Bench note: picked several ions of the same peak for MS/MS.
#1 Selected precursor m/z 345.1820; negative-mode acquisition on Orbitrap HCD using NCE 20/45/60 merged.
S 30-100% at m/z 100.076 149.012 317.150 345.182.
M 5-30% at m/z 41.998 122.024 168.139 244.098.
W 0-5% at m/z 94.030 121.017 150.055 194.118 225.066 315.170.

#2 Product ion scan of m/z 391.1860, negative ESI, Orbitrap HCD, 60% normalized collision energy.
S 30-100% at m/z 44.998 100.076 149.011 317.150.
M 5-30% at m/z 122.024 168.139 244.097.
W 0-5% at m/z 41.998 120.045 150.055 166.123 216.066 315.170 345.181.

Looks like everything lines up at 346.1893 from 345.1820 as [M-H]-, 346.1878 from 391.1860 as [M+HCOO]- neutral.
1. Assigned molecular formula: C19H26N2O4
2. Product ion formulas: from the [M-H]- precursor, 317.150 C17H21N2O4-; 168.139 C10H18NO-; 149.012 C7H3NO3-; 122.024 C6H4NO2-; 100.076 C5H10NO-
3. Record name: N-(2,3-dihydro-1,4-benzodioxin-6-yl)-1-(2,2-dimethylpropanoyl)piperidine-4-carboxamide
4. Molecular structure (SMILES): CC(C)(C)C(=O)N1CCC(C(=O)Nc2ccc3c(c2)OCCO3)CC1
